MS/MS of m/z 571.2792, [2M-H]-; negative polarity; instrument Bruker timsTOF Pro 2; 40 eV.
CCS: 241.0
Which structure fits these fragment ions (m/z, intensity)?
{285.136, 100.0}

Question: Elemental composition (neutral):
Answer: C15H18N4O2
